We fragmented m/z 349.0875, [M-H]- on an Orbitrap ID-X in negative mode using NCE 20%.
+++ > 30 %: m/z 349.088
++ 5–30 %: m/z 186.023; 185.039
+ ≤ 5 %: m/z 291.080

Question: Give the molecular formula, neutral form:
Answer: C16H18N2O5S
Question: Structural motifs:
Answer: ester, amide, methoxy, benzene ring, thiazole
Question: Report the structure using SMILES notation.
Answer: CCOC(=O)Cc1csc(NC(=O)COc2ccc(OC)cc2)n1
